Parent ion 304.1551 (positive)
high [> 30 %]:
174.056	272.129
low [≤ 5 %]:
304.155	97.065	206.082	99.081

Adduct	[M+H]+
Formula	C17H21NO4
Name	3-(methoxymethyl)-N-(4-methyloxan-4-yl)-1-benzofuran-2-carboxamide
Smiles	C1CC(C)(NC(=O)c2oc3ccccc3c2COC)CCO1
Instrument	Bruker timsTOF Pro 2
Collision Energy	20 eV
Ccs	173.6
